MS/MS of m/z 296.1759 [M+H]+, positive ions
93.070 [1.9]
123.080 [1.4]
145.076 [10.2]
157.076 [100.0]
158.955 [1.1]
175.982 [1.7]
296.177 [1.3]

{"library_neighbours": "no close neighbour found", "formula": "C18H21N3O", "fragments": "157.076 C10H9N2+, 145.076 C9H9N2+", "rdbe": "10", "groups": "amide; benzene ring; imidazole", "smiles": "O=C(NCc1ccc(-c2cnc[nH]2)cc1)C1CC12CCCC2", "instrument": "Orbitrap ID-X", "collision_energy": "30% (normalized)"}
